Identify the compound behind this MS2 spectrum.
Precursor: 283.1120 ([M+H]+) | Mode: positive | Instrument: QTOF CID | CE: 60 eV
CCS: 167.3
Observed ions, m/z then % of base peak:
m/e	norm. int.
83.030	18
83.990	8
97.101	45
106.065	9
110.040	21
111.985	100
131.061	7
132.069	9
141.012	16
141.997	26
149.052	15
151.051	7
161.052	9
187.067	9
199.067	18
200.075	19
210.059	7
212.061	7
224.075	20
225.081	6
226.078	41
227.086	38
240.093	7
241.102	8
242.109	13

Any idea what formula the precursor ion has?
C13H19N2O3S+
Composition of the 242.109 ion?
C11H18N2O2S+
Molecular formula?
C13H18N2O3S
What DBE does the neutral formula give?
6
Structural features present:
carboxylic acid; amide; thiazole
Identify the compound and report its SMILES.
CC1CCCC(C(=O)NCc2nc(C(=O)O)cs2)C1
